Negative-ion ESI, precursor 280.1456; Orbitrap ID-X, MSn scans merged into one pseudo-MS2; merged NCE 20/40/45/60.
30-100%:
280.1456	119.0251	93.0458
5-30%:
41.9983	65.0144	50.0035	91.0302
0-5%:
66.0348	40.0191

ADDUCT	[M-H]-
FORMULA	C17H19N3O
SMILES	O=C(Nc1ccncc1)N1CCC(Cc2ccccc2)C1
